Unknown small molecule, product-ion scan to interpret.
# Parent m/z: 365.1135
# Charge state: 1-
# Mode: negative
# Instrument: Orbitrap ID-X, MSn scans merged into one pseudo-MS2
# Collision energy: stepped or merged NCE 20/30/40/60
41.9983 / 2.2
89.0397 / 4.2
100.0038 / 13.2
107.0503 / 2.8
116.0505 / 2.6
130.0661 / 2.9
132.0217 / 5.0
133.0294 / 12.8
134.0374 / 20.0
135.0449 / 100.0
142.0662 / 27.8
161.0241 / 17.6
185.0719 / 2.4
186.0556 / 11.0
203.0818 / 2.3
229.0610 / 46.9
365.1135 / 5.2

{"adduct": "[M-H]-", "formula": "C20H18N2O5", "name": "N-Caffeoyltryptophan", "smiles": "O=C(C=Cc1ccc(O)c(O)c1)NC(Cc1c[nH]c2ccccc12)C(=O)O"}
